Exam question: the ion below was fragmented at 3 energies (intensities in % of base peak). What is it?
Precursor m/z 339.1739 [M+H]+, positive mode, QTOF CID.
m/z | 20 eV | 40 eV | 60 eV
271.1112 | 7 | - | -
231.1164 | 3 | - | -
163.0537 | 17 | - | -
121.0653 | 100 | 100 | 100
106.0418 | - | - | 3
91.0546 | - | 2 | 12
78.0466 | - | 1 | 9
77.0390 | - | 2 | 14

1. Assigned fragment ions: 163.0537 C5H11N2O2S+, 121.0653 C8H9O+, 91.0546 C7H7+, 77.0390 C6H5+
2. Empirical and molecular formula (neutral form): C17H26N2O3S
3. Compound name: N-(1-cyclopropylethyl)-N-[(4-methoxyphenyl)methyl]pyrrolidine-1-sulfonamide
4. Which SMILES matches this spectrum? C(C)(C1CC1)N(Cc1ccc(OC)cc1)S(=O)(=O)N1CCCC1
